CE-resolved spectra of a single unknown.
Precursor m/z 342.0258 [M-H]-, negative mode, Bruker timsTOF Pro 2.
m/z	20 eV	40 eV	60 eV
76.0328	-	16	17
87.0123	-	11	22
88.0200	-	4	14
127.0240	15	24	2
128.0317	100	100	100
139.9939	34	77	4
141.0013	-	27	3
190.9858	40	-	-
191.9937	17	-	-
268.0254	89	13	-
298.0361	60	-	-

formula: C14H11F2NO5S
smiles: COc1ccc(S(=O)(=O)Nc2ccc(F)c(F)c2)cc1C(=O)O
